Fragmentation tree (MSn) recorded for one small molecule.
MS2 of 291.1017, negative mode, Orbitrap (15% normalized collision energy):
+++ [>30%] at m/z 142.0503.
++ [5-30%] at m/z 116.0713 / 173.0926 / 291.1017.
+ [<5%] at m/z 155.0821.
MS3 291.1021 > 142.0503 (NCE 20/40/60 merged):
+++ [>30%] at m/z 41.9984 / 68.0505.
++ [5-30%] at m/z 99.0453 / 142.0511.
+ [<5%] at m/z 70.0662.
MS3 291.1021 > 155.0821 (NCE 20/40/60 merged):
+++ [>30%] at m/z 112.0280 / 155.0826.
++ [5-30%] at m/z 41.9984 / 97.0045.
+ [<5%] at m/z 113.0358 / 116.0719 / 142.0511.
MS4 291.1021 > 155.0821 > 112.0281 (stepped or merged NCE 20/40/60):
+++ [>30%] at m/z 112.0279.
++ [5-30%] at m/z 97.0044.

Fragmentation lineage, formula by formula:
C11H19N2O5S- -(C5H11NO2S)-> C6H8NO3-
C11H19N2O5S- -(C4H8O3S)-> C7H11N2O2- -(C3H7)-> C4H4N2O2-
Question: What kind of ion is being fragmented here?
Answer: [M-H]-
Question: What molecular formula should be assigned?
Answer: C11H20N2O5S
Question: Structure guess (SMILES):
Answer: CC(C)C(NC(=O)N(C)C1CCS(=O)(=O)C1)C(=O)O
Question: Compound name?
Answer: (2R)-2-{[(1,1-dioxo-1lambda6-thiolan-3-yl)(methyl)carbamoyl]amino}-3-methylbutanoic acid
